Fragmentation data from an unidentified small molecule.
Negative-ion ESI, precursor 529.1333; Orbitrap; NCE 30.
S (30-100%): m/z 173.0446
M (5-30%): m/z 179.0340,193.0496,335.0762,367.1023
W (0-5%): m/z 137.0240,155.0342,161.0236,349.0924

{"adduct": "[M-H]-", "fragments": "367.1023 C17H19O9-, 193.0496 C10H9O4-, 173.0446 C7H9O5-", "diagnostic_ions": "179.0340 = caffeate", "formula": "C26H26O12", "np_class": "Shikimates and Phenylpropanoids > Phenylpropanoids (C6-C3)", "smiles": "COc1cc(C=CC(=O)OC2CC(O)(C(=O)O)CC(O)C2OC(=O)C=Cc2ccc(O)c(O)c2)ccc1O", "name": "4-Caffeoyl-5-feruloylquinic acid"}
